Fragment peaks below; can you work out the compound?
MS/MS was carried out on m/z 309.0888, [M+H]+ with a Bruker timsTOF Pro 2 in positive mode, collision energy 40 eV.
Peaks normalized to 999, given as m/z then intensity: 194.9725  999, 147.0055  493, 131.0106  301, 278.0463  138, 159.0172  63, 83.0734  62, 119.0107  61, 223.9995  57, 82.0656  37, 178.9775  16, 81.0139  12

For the [M+H]+ case the neutral comes to 309.0888 - 1.0073 = 308.0815 Da.
61 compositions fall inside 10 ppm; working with C12H15F3N2O2S (+2.9 ppm; RDBE 5).
Proposed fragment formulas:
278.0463 C11H11F3NO2S+, loss of methylamine (CH5N)
223.9995 C7H5F3NO2S+, loss of C5H11N
194.9725 C6H2F3O2S+, loss of C6H14N2
131.0106 C6H2F3+, loss of C6H14N2O2S
83.0734 C5H9N+, loss of C7H7F3NO2S
82.0656 C5H8N+, loss of C7H8F3NO2S
Likely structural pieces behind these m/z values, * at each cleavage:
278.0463 *C1CCN(S(=O)(=O)c2cc(F)c(F)cc2F)CC1
194.9725 *S(=O)(=O)c1cc(F)c(F)cc1F
131.0106 *c1cc(F)c(F)cc1F
83.0734 *C1CCN(*)CC1
This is N-methyl-1-(2,4,5-trifluorobenzenesulfonyl)piperidin-4-amine (C12H15F3N2O2S): CNC1CCN(S(=O)(=O)c2cc(F)c(F)cc2F)CC1
